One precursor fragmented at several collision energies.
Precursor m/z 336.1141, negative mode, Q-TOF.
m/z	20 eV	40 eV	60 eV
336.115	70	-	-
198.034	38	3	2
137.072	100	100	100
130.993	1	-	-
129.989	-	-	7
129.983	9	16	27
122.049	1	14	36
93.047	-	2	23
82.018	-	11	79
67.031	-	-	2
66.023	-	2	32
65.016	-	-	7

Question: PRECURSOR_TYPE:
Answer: [M-H]-
Question: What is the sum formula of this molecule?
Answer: C14H19N5O3S
Question: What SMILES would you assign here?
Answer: [nH]1cnc(S(=O)(=O)N2CCC(Oc3cccnc3N(C)C)C2)c1
Question: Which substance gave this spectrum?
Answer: 3-{[(3S)-1-(1H-imidazole-4-sulfonyl)pyrrolidin-3-yl]oxy}-N,N-dimethylpyridin-2-amine
